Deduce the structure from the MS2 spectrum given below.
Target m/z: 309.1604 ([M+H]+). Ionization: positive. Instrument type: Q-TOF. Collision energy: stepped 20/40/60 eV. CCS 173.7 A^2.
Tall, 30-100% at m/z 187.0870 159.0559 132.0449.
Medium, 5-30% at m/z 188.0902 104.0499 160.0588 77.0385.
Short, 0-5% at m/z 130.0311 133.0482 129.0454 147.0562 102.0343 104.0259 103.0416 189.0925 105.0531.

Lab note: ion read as [M+H]+, so M = 309.1604 - 1.0073 = 308.1531 Da.
The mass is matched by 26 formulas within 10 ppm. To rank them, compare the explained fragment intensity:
C16H21FN2O3 -1.6 ppm, 88%
C19H20N2O2 +2.1 ppm, 88%
C12H17FN8O +7.1 ppm, 88%
Parsimony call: C19H20N2O2 (+2.1 ppm, RDBE 11) beats C16H21FN2O3, which covers the fragments equally but needs more heteroatom kinds.
So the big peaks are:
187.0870 C11H11N2O+, loss of C8H10O
159.0559 C9H7N2O+, loss of C10H14O
130.0311 C8H4NO+, loss of C11H17NO
77.0385 C6H5+, loss of C13H16N2O2; phenyl
Substructure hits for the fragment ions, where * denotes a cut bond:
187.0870 *CCCn1ncc2ccccc2c1=O
159.0559 *Cn1ncc2ccccc2c1=O
The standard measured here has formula C19H20N2O2 and structure Cc1ccc(C)c(OCCCn2ncc3ccccc3c2=O)c1.
